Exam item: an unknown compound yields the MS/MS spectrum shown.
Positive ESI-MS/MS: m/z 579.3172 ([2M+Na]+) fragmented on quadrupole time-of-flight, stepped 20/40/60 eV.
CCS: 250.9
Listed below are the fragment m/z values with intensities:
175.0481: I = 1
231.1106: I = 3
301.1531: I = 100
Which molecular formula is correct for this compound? C15H22N2O3
Annotated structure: CC(C)(C)n1nc(C(=O)OC2CCOC2)cc1C1CC1
